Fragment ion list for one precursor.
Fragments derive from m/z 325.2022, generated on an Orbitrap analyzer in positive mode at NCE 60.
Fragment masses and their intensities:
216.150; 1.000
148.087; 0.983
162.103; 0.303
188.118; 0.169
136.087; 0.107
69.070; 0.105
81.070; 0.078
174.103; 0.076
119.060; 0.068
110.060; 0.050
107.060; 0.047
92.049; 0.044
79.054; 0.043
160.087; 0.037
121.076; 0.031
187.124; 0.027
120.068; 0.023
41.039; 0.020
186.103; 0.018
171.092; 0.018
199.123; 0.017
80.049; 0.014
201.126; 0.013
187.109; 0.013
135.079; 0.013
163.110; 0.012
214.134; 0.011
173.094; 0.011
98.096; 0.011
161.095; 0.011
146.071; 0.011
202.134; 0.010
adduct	[M+H]+
formula	C19H24N4O
name	2-[(1-{5H,6H,7H-cyclopenta[d]pyrimidin-4-yl}piperidin-4-yl)methoxy]-3-methylpyridine
smiles	Cc1cccnc1OCC1CCN(c2ncnc3c2CCC3)CC1
